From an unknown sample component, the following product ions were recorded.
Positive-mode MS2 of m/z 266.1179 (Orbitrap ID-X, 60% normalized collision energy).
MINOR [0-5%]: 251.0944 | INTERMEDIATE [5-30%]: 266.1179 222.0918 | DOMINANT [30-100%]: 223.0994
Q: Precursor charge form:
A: [M+H]+
Q: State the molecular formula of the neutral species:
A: C17H15NO2
Q: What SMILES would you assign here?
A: O(C)c1ccc2c(-c3ccc(O)c(C)c3)ccnc2c1
